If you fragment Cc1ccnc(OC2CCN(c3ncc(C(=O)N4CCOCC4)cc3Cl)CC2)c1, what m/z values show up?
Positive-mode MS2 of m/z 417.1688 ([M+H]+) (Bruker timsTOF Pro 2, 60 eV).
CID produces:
• 82.0297;8 [C4H4NO+]
• 86.0609;6 [C4H8NO+]
• 110.0605;4 [C6H8NO+]
• 111.9956;10 [C5H3ClN+]
• 114.0558;5 [C5H8NO2+]
• 139.0062;3 [C6H4ClN2+]
• 139.9906;12 [C6H3ClNO+]
• 159.0559;5 [C9H7N2O+]
• 167.0017;10 [C7H4ClN2O+]
• 169.0170;100 [C7H6ClN2O+]
• 195.0328;12 [C9H8ClN2O+]
• 223.0640;3 [C11H12ClN2O+]
• 225.0439;3
• 254.0698;66 [C11H13ClN3O2+]
• 280.0854;14 [C13H15ClN3O2+]
• 308.1173;3
